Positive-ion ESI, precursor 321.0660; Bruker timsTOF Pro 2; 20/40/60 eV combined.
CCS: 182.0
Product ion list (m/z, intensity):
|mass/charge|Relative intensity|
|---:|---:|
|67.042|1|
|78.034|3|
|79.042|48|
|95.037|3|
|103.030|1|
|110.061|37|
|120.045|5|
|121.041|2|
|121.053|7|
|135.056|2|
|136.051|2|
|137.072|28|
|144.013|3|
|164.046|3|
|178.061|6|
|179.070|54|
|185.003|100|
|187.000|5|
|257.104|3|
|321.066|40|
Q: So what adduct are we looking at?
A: [M+H]+
Q: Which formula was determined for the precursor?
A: C13H13N4O4S+
Q: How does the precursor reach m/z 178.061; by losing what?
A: C5H5NO2S
Q: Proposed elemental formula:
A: C13H12N4O4S
Q: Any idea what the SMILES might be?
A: Cc1cc(-c2nnc(NS(=O)(=O)c3cccnc3)o2)c(C)o1
